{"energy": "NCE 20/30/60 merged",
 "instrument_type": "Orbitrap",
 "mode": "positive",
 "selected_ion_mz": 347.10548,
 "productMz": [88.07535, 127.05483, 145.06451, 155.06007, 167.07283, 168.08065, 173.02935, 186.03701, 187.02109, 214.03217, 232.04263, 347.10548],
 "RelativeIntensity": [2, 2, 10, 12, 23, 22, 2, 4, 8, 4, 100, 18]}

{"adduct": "[M+H]+", "formula": "C17H18N2O4S", "name": "2-[1-methyl-2-(4-morpholinyl)-2-oxoethyl]-2H-naphtho[1,8-cd]isothiazole 1,1-dioxide", "smiles": "CC(C(=O)N1CCOCC1)N1c2cccc3cccc(c23)S1(=O)=O"}
